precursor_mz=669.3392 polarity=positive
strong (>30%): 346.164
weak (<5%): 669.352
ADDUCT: [2M+Na]+
NEUTRAL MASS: 323.1746
FORMULA: C18H21N5O
INSTRUMENT: Bruker timsTOF Pro 2
COLLISION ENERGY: 20 eV
CCS: 277.9
